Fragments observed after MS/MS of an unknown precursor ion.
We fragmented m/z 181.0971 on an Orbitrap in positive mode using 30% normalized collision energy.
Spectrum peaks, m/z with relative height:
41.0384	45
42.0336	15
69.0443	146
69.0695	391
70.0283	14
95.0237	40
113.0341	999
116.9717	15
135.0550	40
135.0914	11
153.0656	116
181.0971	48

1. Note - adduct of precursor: [M+H]+
2. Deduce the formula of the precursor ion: C9H13N2O2+
3. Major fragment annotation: 153.0656 C7H9N2O2+; 135.0550 C7H7N2O+; 113.0341 C4H5N2O2+; 95.0237 C4H3N2O+; 69.0695 C5H9+; 69.0443 C3H5N2+; 41.0384 C3H5+
4. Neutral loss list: C2H4 (ethylene) to 153.0656
5. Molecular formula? C9H12N2O2
6. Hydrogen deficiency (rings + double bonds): 5
7. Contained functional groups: carboxylic acid; pyrazole
8. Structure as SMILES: O=C(O)c1cnn(C2CCCC2)c1
